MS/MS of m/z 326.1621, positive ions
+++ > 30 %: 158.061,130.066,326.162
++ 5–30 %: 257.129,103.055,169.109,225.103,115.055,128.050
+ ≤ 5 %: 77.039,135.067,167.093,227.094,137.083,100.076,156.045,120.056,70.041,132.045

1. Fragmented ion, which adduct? [M+H]+
2. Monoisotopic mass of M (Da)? 325.1539
3. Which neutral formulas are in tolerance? C14H28FNO2S2 (+0.8 ppm), C15H24N3O3P (-2.2 ppm), C17H19N5O2 (+2.9 ppm), C13H27NO6S (-3.3 ppm), C14H29ClNO3P (-7.8 ppm); 30 CHNOPSFCl formulas within 10 ppm
4. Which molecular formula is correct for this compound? C17H19N5O2
5. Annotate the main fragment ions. 257.129 C15H17N2O2+; 225.103 C14H13N2O+; 169.109 C7H13N4O+; 158.061 C10H8NO+; 130.066 C9H8N+; 128.050 C9H6N+
6. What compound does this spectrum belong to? 3-{[(2S,4R)-4-methoxy-2-(1H-1,2,4-triazol-5-yl)pyrrolidin-1-yl]methyl}-1,2-dihydroquinolin-2-one
7. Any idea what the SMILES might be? COC1CC(c2ncn[nH]2)N(Cc2cc3ccccc3[nH]c2=O)C1
8. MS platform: Bruker timsTOF Pro 2
9. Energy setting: 20/40/60 eV combined
10. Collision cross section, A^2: 175.4
